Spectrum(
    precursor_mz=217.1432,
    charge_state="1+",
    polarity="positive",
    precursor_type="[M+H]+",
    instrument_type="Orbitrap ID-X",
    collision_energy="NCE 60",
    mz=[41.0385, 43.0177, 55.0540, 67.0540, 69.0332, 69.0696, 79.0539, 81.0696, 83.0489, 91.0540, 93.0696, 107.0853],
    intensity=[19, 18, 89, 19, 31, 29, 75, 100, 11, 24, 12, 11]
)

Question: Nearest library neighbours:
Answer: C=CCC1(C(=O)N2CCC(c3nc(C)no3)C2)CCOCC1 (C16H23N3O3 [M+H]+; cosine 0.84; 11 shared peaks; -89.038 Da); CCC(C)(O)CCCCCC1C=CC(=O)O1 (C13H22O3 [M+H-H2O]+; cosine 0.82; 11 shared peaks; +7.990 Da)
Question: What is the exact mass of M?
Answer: 216.1362
Question: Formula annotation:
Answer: C11H20O4
Question: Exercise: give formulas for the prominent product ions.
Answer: 81.0696 C6H9+, 79.0539 C6H7+, 55.0540 C4H7+
Question: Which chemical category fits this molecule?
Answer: Oxolanes
Question: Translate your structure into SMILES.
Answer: CCC(O)CC1CCC(C(C)C(=O)O)O1
Question: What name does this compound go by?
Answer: Homononactinic acid
